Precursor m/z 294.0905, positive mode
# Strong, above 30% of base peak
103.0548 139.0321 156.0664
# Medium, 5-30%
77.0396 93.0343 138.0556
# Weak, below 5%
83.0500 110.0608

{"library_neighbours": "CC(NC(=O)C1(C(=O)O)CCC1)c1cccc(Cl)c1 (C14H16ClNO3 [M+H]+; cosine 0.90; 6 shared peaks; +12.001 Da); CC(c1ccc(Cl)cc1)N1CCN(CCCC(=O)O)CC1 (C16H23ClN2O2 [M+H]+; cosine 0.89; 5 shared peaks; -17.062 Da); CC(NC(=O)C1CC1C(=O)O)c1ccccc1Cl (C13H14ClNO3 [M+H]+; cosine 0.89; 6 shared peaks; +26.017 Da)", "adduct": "[M+H]+", "candidate_formulas": "C16H11F4N (+1.6 ppm), C9H19F3NO2PS (+2.1 ppm), C10H16FN3O4S (-4.5 ppm), C15H16ClNO3 (+4.6 ppm), C11H14F3N3OS (+7.7 ppm); 44 CHNOPSFCl formulas within 10 ppm", "formula": "C15H16ClNO3", "fragments": "156.0664 C7H10NO3+; 139.0321 C8H8Cl+; 138.0556 C7H8NO2+; 103.0548 C8H7+; 93.0343 C6H5O+; 77.0396 C6H5+", "smiles": "Cc1cc(CO)oc1C(=O)NC(C)c1ccc(Cl)cc1", "instrument": "Bruker timsTOF Pro 2", "collision_energy": "stepped 20/40/60 eV"}
